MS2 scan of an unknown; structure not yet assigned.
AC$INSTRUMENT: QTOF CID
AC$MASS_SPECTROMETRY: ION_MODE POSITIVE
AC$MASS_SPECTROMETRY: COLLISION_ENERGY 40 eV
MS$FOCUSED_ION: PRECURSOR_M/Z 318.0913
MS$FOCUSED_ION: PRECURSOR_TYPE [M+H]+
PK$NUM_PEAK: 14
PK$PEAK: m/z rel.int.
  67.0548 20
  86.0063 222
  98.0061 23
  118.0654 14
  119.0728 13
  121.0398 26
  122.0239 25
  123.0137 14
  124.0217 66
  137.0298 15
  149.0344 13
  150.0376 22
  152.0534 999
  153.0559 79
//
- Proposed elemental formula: C15H15N3O3S
- Structure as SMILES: O=C(O)c1cccc(C(=O)NC2(c3nccs3)CCCC2)n1
